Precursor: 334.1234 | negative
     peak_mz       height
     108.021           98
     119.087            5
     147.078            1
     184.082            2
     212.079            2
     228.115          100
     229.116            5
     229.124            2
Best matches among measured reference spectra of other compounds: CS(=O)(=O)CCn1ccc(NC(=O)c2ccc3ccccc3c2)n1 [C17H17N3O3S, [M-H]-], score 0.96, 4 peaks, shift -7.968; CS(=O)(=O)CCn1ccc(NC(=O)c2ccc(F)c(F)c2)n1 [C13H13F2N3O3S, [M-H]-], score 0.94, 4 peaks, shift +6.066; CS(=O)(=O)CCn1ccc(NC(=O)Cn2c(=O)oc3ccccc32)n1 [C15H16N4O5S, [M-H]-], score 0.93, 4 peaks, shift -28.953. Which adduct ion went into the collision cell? [M-H]-. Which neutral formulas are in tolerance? C16H18F5NO (-0.5 ppm), C16H21N3O3S (+0.9 ppm), C13H19F2N3O5 (+4.2 ppm), C14H20F3N3OS (+8.2 ppm), C10H21ClF3N5O2 (-8.7 ppm); 57 CHNOPSFCl formulas within 10 ppm. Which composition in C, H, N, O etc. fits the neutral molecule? C16H21N3O3S. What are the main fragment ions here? 228.115 C13H14N3O-; 119.087 C9H11-; 108.021 C4H2N3O-. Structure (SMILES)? CC(C)c1ccc(C(=O)Nc2ccn(CCS(C)(=O)=O)n2)cc1. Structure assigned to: N-[1-(2-methanesulfonylethyl)-1H-pyrazol-3-yl]-4-(propan-2-yl)benzamide. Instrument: Bruker timsTOF Pro 2. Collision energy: 40 eV. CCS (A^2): 190.3.
